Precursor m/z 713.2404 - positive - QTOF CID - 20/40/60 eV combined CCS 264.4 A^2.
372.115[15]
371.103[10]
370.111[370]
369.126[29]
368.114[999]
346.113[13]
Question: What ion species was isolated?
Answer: [2M+Na]+
Question: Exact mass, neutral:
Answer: 345.1244
Question: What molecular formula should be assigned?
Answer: C18H20ClN3O2
Question: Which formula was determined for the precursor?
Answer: C36H40Cl2N6NaO4+
